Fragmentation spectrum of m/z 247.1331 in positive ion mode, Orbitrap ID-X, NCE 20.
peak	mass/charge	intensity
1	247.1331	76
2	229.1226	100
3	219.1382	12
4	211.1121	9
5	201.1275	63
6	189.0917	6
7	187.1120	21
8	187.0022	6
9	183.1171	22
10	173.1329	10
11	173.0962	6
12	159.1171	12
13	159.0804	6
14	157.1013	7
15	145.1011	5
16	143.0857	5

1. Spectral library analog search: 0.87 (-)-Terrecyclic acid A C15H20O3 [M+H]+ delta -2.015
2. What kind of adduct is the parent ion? [M+H-2H2O]+
3. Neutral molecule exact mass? 282.1467
4. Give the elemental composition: C15H22O5
5. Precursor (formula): C15H19O3+
6. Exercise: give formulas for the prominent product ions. 229.1226 C15H17O2+; 201.1275 C14H17O+; 183.1171 C14H15+
7. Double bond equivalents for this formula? 5
8. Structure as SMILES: C=C1C(=O)OC2C1CCC(C)C(CCC(=O)O)C2(C)O
